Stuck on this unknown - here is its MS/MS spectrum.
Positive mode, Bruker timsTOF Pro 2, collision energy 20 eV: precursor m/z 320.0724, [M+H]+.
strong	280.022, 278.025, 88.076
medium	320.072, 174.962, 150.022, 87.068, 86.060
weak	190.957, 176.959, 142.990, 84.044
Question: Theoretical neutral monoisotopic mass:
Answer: 319.0645
Question: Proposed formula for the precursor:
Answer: C13H19ClNO4S+
Question: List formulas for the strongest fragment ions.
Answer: 278.025 C10H13ClNO4S+; 174.962 C6H4ClO2S+; 150.022 C4H8NO3S+; 88.076 C4H10NO+; 86.060 C4H8NO+
Question: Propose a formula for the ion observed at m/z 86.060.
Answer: C4H8NO+
Question: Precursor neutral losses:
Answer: C3H6 (propene) to 278.025
Question: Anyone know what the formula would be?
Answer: C13H18ClNO4S
Question: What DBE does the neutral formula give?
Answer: 5
Question: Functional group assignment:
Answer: sulfonamide; benzene ring; morpholine; aryl chloride
Question: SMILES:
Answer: CCCOc1ccc(Cl)cc1S(=O)(=O)N1CCOCC1
